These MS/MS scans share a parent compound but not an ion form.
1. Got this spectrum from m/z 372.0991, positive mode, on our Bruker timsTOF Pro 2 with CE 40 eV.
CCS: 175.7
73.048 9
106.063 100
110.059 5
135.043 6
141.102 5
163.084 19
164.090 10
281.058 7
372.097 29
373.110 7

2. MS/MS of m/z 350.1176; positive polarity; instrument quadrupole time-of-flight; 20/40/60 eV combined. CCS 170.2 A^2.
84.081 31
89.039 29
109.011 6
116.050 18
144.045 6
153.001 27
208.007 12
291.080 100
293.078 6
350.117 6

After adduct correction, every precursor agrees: 349.1099 from 372.0991 as [M+Na]+; 349.1103 from 350.1176 as [M+H]+.
- Which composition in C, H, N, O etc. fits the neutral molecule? C16H19N3O4S
- Annotate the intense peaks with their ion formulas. from the [M+Na]+ precursor, 163.084 C7H12N2NaO+; 141.102 C7H13N2O+; 110.059 C6H8NO+; 106.063 C5H9NNa+
- Deduced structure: CNC(=O)C1CCCCN1S(=O)(=O)c1ccccc1-c1ccno1
